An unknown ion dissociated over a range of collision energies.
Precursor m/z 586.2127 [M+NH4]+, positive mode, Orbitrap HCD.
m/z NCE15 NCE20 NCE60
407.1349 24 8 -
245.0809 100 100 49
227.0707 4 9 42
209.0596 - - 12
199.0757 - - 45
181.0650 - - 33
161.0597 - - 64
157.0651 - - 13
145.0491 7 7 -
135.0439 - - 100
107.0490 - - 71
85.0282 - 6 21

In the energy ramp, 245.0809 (C14H13O4+) starts as the base peak and 135.0439 (C8H7O2+) ends as it.
FRAGMENTS: 407.1349 C20H23O9+, 245.0809 C14H13O4+, 227.0707 C14H11O3+, 209.0596 C14H9O2+, 199.0757 C13H11O2+, 181.0650 C13H9O+, 161.0597 C10H9O2+, 135.0439 C8H7O2+
FORMULA: C26H32O14
CLASS: Phenylpropanoids and polyketides > Stilbenes > Stilbene glycosides
NAME: Mulberroside A
SMILES: OCC1OC(Oc2cc(O)cc(C=Cc3ccc(OC4OC(CO)C(O)C(O)C4O)cc3O)c2)C(O)C(O)C1O
REPORTED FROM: Morus alba, Morus nigra, Morus lhou
